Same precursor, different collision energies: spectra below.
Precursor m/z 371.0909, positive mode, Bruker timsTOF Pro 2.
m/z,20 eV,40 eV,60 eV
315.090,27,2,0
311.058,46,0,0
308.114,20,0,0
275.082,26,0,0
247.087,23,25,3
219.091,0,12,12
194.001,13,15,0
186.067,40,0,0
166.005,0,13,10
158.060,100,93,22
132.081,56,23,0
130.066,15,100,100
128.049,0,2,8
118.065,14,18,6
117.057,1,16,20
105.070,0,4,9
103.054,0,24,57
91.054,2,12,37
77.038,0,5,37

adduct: [M+H]+
formula: C18H15ClN4O3
smiles: n1nc(C(=O)Nc2cc(C(=O)OC)ccc2Cl)cn1-c1ccc(C)cc1
